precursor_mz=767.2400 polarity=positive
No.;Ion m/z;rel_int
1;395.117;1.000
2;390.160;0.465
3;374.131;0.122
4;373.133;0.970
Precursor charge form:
[2M+Na]+
Composition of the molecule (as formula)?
C18H20N4O3S
MS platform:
Bruker timsTOF Pro 2
CE:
20 eV
Collision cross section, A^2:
278.4
